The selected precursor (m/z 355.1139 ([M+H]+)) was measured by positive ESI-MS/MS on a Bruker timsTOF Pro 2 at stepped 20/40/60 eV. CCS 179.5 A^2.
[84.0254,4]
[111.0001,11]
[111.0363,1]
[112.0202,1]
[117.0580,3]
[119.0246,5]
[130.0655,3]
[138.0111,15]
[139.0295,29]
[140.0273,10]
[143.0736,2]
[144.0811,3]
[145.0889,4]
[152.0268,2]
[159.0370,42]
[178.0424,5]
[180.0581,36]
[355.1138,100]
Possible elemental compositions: C16H17ClF2N4O (+2.1 ppm), C8H15F5N6O4 (-2.5 ppm), C11H22N4O5S2 (+9.8 ppm); 107 CHNOPSFCl formulas within 10 ppm. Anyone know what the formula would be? C16H17ClF2N4O. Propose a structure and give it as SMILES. O=C(NC1CCN(c2ccc(Cl)cc2)C1)c1ccnn1CC(F)F.
